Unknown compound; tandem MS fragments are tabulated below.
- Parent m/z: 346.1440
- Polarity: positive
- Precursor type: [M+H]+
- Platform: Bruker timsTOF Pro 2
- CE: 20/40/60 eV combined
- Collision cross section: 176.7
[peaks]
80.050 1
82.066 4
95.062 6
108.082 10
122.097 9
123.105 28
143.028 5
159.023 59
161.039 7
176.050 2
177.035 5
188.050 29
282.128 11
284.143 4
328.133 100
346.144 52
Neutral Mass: 345.1358
Precursor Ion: C14H24N3O5S+
Fragments: 328.133 C14H22N3O4S+; 282.128 C13H20N3O2S+; 123.105 C8H13N+
Neutral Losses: H2O (water) to 328.133
Formula: C14H23N3O5S
Rdbe: 5
Groups: carboxylic acid, alcohol, sulfonamide, piperidine, imidazole
Smiles: Cc1nc(S(=O)(=O)N2CCC(O)(C(C)(C)C(=O)O)CC2)cn1C
